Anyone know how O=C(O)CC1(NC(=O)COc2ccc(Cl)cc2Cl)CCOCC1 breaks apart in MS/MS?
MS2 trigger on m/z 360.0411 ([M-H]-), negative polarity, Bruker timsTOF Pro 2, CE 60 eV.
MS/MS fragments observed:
[89.0028, 3%],[123.9952, 14%],[124.9797, 26%],[159.9729, 57%],[160.9564, 100%]
Ion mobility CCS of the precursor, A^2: 182.0
